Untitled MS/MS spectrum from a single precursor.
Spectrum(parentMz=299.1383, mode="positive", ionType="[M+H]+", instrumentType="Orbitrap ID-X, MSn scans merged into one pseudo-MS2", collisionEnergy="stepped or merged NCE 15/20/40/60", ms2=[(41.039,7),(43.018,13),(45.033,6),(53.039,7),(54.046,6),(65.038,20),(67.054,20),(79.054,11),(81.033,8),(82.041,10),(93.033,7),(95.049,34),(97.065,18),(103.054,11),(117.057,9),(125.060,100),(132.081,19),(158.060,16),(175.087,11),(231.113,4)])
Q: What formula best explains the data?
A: C17H18N2O3
Q: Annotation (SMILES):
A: COCC(NC(=O)c1cc2cccc(C)c2[nH]1)c1ccco1
